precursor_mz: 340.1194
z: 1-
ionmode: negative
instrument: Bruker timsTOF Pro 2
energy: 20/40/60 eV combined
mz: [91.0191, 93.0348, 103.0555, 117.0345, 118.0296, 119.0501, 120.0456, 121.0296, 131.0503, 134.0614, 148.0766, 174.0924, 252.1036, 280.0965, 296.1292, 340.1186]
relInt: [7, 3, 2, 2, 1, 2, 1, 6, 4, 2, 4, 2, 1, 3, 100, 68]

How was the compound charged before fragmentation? [M-H]-. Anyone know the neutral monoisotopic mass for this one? 341.1263. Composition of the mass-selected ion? C19H18NO5-. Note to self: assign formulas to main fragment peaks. 296.1292 C18H18NO3-, 148.0766 C9H10NO-, 131.0503 C9H7O-, 121.0296 C7H5O2-, 91.0191 C6H3O-. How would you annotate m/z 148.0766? C9H10NO-. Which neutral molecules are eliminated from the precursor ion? CO2 (carbon dioxide) to 296.1292. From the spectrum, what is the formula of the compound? C19H19NO5. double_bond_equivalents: 11. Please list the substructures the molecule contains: carboxylic acid, amide, benzene ring. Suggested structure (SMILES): c1cc(C(C)NC(=O)CCc2ccccc2C(=O)O)cc2c1OCO2. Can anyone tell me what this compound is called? 2-(2-{[1-(1,3-dioxaindan-5-yl)ethyl]carbamoyl}ethyl)benzoic acid.
